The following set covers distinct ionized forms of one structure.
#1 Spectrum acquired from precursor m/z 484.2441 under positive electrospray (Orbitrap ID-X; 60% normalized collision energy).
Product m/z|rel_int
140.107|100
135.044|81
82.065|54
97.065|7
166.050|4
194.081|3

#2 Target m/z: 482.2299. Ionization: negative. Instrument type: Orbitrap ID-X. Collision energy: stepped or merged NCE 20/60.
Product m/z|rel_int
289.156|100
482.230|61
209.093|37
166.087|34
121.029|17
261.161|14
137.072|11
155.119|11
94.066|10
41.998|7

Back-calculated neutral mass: 483.2368 from 484.2441 as [M+H]+; 483.2372 from 482.2299 as [M-H]-.
{"formula": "C26H33N3O6", "fragments": "from the [M-H]- precursor, 289.156 C16H21N2O3-, 261.161 C15H21N2O2-, 209.093 C10H13N2O3-, 166.087 C9H12NO2-, 121.029 C7H5O2-", "smiles": "CCOC(=O)c1c(C)[nH]c(C(=O)N2CCC(C(C)C(=O)NCc3ccc4c(c3)OCO4)CC2)c1C"}
